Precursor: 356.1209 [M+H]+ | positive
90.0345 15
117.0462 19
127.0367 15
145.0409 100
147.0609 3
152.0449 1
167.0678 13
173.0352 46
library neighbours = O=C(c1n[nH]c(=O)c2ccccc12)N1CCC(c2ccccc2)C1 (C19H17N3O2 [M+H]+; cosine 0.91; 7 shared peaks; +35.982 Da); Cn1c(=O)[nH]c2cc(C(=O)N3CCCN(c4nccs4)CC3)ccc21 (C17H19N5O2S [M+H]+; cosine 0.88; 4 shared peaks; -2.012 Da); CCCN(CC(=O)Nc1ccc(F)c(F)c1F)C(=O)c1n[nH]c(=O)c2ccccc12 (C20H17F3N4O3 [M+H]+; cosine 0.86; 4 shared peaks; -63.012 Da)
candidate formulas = C10H18FN5O8 (-0.9 ppm), C19H15F2N3O2 (+1.1 ppm), C17H23ClNO3P (+9.1 ppm); 89 CHNOPSFCl formulas within 10 ppm
formula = C19H15F2N3O2
fragments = 173.0352 C9H5N2O2+, 167.0678 C10H9F2+, 147.0609 C10H8F+, 127.0367 C7H5F2+
smiles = O=C(c1n[nH]c(=O)c2ccccc12)N1CC(Cc2ccc(F)c(F)c2)C1
instrument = Bruker timsTOF Pro 2
collision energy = 40 eV
ccs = 175.1
